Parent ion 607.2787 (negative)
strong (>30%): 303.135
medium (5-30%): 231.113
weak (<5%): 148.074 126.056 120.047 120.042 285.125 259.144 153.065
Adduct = [2M-H]-
Formula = C16H20N2O4
Name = 1-{[(3,4-dihydro-2H-1-benzopyran-4-yl)carbamoyl]methyl}pyrrolidine-2-carboxylic acid
Smiles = O=C(CN1CCCC1C(=O)O)NC1CCOc2ccccc21
Instrument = Bruker timsTOF Pro 2
Collision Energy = stepped 20/40/60 eV
Ccs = 237.1
